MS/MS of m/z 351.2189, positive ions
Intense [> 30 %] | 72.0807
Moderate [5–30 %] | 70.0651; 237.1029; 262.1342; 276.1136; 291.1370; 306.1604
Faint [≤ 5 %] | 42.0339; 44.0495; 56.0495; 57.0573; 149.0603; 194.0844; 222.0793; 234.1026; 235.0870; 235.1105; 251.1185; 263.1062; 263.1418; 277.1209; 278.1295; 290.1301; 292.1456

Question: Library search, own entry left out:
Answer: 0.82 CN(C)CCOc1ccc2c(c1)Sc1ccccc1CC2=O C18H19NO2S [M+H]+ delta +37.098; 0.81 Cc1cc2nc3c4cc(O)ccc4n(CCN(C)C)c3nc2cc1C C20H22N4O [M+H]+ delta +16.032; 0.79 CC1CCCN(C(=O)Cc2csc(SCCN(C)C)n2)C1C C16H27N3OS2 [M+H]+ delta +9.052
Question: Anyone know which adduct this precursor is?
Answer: [M+H]+
Question: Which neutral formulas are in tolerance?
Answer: C20H31ClN2O (-2.5 ppm), C21H26N4O (+2.7 ppm), C17H34O5S (-3.1 ppm), C13H27F5N4O (+3.2 ppm), C21H34S2 (+4.1 ppm); 14 CHNOPSFCl formulas within 5 ppm
Question: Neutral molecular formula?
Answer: C21H26N4O
Question: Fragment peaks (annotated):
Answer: 306.1604 C19H20N3O+; 291.1370 C18H17N3O+; 276.1136 C17H14N3O+; 262.1342 C17H16N3+; 72.0807 C4H10N+
Question: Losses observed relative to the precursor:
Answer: C2H7N (dimethylamine or ethylamine) to 306.1604
Question: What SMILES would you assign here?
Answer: CCN(CCN(C)C)c1nc(-c2ccc(OC)cc2)nc2ccccc12
Question: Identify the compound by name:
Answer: N-[2-(DIMETHYLAMINO)ETHYL]-N-ETHYL-2-(4-METHOXYPHENYL)QUINAZOLIN-4-AMINE
Question: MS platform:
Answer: Orbitrap ID-X
Question: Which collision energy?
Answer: NCE 60
